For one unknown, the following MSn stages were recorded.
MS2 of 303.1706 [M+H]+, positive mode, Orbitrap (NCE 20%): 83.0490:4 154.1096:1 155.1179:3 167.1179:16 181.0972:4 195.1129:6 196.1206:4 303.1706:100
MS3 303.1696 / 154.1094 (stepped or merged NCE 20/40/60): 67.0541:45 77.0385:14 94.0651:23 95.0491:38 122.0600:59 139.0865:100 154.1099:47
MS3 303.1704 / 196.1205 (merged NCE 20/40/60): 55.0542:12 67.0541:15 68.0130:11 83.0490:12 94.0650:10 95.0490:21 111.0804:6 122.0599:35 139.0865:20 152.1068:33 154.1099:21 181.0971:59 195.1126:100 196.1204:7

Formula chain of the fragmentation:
C17H23N2O3+, minus C9H9O2 gives C8H14N2O+
C17H23N2O3+, minus C7H7O gives C10H16N2O2+
{"formula": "C17H22N2O3", "smiles": "Cc1ccccc1OCC(=O)NN=C1CC(=O)CC(C)(C)C1"}
